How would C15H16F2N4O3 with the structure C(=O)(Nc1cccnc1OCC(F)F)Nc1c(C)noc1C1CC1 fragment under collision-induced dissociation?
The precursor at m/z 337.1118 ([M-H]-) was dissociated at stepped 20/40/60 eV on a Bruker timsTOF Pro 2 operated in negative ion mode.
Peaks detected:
strong (>30%): 78.0352 [C5H4N-] 105.0458 [C6H5N2-] 133.0411 [C7H5N2O-] 153.0470 [C7H6FN2O-] 173.0536 [C7H7F2N2O-]
medium (5-30%): 108.0331 [C5H4N2O-]
weak (<5%): 132.0330 [C7H4N2O-] 214.0622 [C11H8N3O2-] 296.0852 [C13H12F2N3O3-] 337.1119 [C15H15F2N4O3-]
Ion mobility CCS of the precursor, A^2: 185.2
